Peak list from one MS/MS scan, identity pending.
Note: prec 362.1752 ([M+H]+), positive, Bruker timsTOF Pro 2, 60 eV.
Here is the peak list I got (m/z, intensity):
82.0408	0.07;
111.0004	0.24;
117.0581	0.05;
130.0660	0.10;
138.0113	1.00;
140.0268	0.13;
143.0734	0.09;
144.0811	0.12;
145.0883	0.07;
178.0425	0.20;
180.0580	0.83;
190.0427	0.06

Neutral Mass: 361.1669
Precursor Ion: C18H25ClN5O+
Fragments: 180.0580 C10H11ClN+, 178.0425 C10H9ClN+, 140.0268 C7H7ClN+, 138.0113 C7H5ClN+, 111.0004 C6H4Cl+
Formula: C18H24ClN5O
Rdbe: 9
Name: N-[(1-tert-butyl-1H-1,2,4-triazol-5-yl)methyl]-1-(2-chlorophenyl)pyrrolidine-3-carboxamide
Smiles: CC(C)(C)n1ncnc1CNC(=O)C1CCN(c2ccccc2Cl)C1
